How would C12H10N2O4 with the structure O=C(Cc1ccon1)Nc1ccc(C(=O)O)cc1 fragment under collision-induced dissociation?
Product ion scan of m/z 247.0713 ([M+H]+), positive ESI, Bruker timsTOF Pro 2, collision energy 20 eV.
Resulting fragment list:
82.0298 27 C4H4NO+
92.0501 3 C6H6N+
110.0242 26 C5H4NO2+
120.0450 100 C7H6NO+
121.0773 10
138.0554 43 C7H8NO2+
149.0715 41
229.0613 43 C12H9N2O3+
247.0711 3 C12H11N2O4+
Ion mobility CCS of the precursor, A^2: 155.5
